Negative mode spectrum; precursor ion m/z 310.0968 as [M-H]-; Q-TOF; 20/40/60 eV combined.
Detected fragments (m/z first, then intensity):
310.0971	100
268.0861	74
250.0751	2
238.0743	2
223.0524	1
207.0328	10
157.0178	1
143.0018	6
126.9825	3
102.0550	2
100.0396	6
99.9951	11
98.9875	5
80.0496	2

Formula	C14H18ClN3O3
Groups	amide, piperidine, morpholine, aryl chloride
Smiles	CC(=O)N1CCOC2CCN(C(=O)c3cc(Cl)c[nH]3)CC21
